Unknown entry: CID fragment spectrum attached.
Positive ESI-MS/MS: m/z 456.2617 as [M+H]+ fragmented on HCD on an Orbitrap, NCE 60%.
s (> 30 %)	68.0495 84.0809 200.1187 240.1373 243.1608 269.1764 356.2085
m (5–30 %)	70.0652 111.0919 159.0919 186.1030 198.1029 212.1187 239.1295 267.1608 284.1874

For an [M+H]+ ion, the uncharged species has mass 456.2617 - 1.0073 = 455.2544 Da.
Candidates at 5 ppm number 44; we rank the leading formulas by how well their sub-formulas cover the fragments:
C24H33N5O4 +2.6 ppm, 100%
C24H33F4N3O -3.4 ppm, 100%
C25H29N9 -0.4 ppm, 93%
Tie-break: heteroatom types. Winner C24H33N5O4 (+2.6 ppm, RDBE 11); runner-up C24H33F4N3O needs more element kinds.
Key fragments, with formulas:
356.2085 C19H26N5O2+, loss of a Boc group, as isobutene + CO2 (C5H8O2)
269.1764 C16H21N4+, loss of C8H13NO4
243.1608 C14H19N4+, loss of C10H15NO4
200.1187 C12H14N3+, loss of C12H20N2O4
68.0495 C4H6N+, loss of C20H28N4O4
Candidate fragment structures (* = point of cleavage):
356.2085 *N1CC(N2CCN(c3cc(C)nn3-c3ccccc3)CC2)CC1C(=O)O
243.1608 *N1CCN(c2cc(C)nn2-c2ccccc2)CC1
Hence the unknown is Cc1cc(N2CCN(C3CC(C(=O)O)N(C(=O)OC(C)(C)C)C3)CC2)n(-c2ccccc2)n1, corresponding to C24H33N5O4.
